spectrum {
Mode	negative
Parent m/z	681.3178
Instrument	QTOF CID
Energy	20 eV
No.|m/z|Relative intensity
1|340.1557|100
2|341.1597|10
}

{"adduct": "[2M-H]-", "formula": "C20H23NO4"}
